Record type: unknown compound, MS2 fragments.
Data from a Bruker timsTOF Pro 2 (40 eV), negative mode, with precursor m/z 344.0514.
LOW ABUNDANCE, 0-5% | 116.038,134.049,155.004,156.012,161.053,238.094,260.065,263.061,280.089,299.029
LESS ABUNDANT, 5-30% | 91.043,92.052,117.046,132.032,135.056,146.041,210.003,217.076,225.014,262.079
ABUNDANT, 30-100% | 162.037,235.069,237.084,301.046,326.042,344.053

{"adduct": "[M-H]-", "precursor_ion": "C16H11FN3O3S-", "fragments": "326.042 C16H9FN3O2S-; 301.046 C15H10FN2O2S-; 146.041 C9H5FN-; 135.056 C7H7N2O-; 117.046 C7H5N2-", "formula": "C16H12FN3O3S", "rdbe": "12", "name": "2-(8-fluoroquinoline-5-sulfonamido)benzamide", "smiles": "NC(=O)c1ccccc1NS(=O)(=O)c1ccc(F)c2ncccc12"}
